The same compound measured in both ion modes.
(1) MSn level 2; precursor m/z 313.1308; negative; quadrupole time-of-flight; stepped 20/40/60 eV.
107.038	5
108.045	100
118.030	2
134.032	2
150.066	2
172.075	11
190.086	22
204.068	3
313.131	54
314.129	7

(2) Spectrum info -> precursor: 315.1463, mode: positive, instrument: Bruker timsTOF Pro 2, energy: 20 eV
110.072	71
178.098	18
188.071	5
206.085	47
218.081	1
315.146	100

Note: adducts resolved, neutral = 314.1381 from 313.1308 as [M-H]-; 314.1390 from 315.1463 as [M+H]+.
formula: C16H18N4O3
fragments: from the [M-H]- precursor, 190.086 C11H12NO2-, 172.075 C11H10NO-, 108.045 C6H6NO-
name: N-(2-hydroxyphenyl)-1-(1-methyl-1H-pyrazol-4-yl)-6-oxopiperidine-3-carboxamide
smiles: Cn1cc(N2CC(C(=O)Nc3ccccc3O)CCC2=O)cn1
